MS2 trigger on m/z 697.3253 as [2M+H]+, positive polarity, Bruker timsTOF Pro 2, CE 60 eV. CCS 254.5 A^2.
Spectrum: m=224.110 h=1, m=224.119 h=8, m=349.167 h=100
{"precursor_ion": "C40H41N8O4+", "formula": "C20H20N4O2", "smiles": "Cn1c(-c2cccc(NC(=O)C3CCNC(=O)C3)c2)nc2ccccc21"}
